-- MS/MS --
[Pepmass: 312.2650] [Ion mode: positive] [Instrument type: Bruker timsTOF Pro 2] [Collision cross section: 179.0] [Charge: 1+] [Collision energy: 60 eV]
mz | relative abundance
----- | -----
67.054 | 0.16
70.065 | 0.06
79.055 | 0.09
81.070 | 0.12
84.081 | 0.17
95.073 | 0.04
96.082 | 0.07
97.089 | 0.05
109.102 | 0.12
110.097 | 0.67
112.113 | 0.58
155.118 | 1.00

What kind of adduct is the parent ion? [M+H]+. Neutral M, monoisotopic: 311.2573. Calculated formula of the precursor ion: C17H34N3O2+. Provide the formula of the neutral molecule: C17H33N3O2. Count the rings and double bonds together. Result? 3. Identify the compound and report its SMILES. COCCC1(CNC(=O)NCC2CCCN(C)C2)CCCC1.
